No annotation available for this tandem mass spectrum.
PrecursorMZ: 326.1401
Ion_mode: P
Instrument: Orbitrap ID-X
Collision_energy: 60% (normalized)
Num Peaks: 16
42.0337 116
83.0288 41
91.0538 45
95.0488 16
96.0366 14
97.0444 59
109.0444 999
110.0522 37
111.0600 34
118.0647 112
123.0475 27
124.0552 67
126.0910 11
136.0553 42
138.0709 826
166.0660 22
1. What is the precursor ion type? [M+H]+
2. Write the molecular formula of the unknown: C17H16FN5O
3. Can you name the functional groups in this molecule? amide; benzene ring; aryl fluoride
4. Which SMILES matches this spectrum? Cc1ccc(-c2nnn(CC(=O)N(C)c3ccc(F)cc3)n2)cc1
